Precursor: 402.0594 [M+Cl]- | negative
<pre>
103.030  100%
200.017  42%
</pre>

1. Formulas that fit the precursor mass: C18H14FN5OS (-0.8 ppm), C19H20Cl2FNO (-1.6 ppm), C12H17Cl2F2N7 (+2.6 ppm), C15H21ClF2NO3P (-4.3 ppm), C16H21Cl2F2NO2 (-4.7 ppm); 59 CHNOPSFCl formulas within 5 ppm
2. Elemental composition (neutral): C18H14FN5OS
3. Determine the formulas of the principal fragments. 200.017 C11H6NOS-; 103.030 C6H3N2-
4. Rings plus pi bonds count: 14
5. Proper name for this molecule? Atabecestat
6. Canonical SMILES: CC1(c2cc(NC(=O)c3ccc(C#N)cn3)ccc2F)C=CSC(N)=N1
7. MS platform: Orbitrap ID-X
8. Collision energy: 60% (normalized)
